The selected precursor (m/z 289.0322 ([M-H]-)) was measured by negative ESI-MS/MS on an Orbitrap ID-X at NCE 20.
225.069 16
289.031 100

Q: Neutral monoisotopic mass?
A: 290.0395
Q: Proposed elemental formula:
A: C10H14N2O4S2
Q: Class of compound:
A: Benzene and substituted derivatives / Sulfanilides
Q: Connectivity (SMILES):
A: c1cc(S(N)(=O)=O)ccc1N1CCCCS1(=O)=O
Q: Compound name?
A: sultiame
